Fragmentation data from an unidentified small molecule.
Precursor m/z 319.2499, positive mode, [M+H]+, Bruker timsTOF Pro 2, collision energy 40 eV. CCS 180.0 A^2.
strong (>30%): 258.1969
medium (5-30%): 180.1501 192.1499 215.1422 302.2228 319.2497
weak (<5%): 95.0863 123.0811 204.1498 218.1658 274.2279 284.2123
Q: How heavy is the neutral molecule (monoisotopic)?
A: 318.2420
Q: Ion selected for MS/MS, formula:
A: C18H31N4O+
Q: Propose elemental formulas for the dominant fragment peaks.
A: 302.2228 C18H28N3O+; 274.2279 C17H28N3+; 258.1969 C16H24N3+; 192.1499 C11H18N3+; 180.1501 C10H18N3+
Q: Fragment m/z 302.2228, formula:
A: C18H28N3O+
Q: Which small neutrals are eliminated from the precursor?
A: H3N (ammonia) to 302.2228; CH3NO (formamide (or NH3 + CO)) to 274.2279
Q: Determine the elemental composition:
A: C18H30N4O
Q: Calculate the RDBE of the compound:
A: 6
Q: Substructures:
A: amide; aniline nitrogen; piperidine; pyrimidine
Q: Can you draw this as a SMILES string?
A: Cc1nc(N2CCCC(CCC(N)=O)C2)nc(C)c1CC(C)C
